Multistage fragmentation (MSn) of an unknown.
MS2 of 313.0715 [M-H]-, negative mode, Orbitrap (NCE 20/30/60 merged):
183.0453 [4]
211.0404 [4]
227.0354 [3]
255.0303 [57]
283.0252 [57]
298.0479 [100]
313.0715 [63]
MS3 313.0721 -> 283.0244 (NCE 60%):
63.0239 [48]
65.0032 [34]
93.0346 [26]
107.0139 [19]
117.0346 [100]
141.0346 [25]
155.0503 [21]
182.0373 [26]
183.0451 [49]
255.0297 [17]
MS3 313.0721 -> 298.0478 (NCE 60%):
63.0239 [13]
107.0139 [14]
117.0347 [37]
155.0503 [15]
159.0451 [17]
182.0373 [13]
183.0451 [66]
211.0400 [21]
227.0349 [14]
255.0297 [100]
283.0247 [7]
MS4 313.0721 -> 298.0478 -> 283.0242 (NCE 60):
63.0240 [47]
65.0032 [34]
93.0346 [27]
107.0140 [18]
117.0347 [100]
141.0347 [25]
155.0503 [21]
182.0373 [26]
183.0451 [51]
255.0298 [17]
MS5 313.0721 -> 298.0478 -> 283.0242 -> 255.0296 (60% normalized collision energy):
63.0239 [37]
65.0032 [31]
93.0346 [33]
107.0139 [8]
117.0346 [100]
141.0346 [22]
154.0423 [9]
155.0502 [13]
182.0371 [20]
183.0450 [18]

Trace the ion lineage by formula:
C17H13O6- -(C2H6)-> C15H7O6-
C17H13O6- -(CH3)-> C16H10O6- -(CH3)-> C15H7O6- -(CO)-> C14H7O5-
formula	C17H14O6
class	Flavonoids
smiles	COc1cc(O)c2c(=O)c(OC)c(-c3ccc(O)cc3)oc2c1
name	Kumatakenin
reported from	Glycyrrhiza glabra, Chiliadenus iphionoides, Glycyrrhiza aspera, Cistus laurifolius and 40 more
